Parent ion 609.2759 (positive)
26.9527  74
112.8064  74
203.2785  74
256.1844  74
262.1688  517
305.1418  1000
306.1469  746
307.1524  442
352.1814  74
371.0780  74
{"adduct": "[2M+H]+", "neutral_mass": "304.1358", "formula": "C15H20N4OS", "rdbe": "8", "instrument": "Bruker timsTOF Pro 2", "collision_energy": "20 eV", "ccs": "233.0"}
